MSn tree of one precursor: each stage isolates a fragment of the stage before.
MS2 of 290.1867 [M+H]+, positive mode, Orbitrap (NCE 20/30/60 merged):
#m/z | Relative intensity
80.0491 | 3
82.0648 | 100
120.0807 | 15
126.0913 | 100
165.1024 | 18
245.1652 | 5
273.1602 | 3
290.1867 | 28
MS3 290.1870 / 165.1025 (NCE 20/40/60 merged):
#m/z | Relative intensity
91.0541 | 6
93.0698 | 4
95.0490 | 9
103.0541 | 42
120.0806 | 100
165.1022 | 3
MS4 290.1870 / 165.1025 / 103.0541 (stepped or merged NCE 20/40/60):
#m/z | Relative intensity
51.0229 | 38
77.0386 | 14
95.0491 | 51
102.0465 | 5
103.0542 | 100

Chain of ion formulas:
C16H24N3O2+, minus C7H11NO gives C9H13N2O+, minus CH6N2O gives C8H7+
- Determine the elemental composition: C16H23N3O2
- Write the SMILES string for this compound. NC(=O)C(Cc1ccccc1)NC(=O)CCC1CCNC1
- Compound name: 3-phenyl-2-[3-(pyrrolidin-3-yl)propanamido]propanamide
